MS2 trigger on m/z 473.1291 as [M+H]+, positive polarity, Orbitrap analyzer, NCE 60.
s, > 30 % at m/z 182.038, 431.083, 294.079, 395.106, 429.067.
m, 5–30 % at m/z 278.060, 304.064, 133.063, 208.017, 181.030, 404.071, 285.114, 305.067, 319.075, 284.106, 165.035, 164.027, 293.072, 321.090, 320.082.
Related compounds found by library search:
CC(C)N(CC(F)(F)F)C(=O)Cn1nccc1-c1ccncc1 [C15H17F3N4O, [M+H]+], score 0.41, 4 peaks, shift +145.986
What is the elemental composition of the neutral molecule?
C27H22Cl2N4
Determine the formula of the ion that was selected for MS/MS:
C27H23Cl2N4+
Annotated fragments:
431.083 C24H17Cl2N4+, 429.067 C24H15Cl2N4+, 395.106 C24H16ClN4+
Rings/DBs:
18
Assigned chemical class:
Diazanaphthalenes / Benzodiazines
2D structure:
CC(C)N=c1cc2n(-c3ccc(Cl)cc3)c3ccccc3nc-2cc1Nc1ccc(Cl)cc1
Which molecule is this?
clofazimine
